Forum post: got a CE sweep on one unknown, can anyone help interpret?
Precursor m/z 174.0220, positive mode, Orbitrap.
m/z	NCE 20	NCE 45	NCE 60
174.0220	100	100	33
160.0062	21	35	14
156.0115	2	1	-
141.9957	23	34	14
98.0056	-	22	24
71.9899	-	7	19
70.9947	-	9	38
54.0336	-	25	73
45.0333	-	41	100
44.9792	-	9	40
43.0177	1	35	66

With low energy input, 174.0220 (C6H8NO3S+) is the prominent product ion; with high energy input, 45.0333 (C2H5O+) is.
- PRECURSOR_TYPE: [M+H]+
- What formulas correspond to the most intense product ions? 160.0062 C5H6NO3S+; 141.9957 C5H4NO2S+; 98.0056 C4H4NS+; 45.0333 C2H5O+; 43.0177 C2H3O+
- From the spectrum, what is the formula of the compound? C6H7NO3S
- Can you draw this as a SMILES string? COCc1nc(C(=O)O)cs1
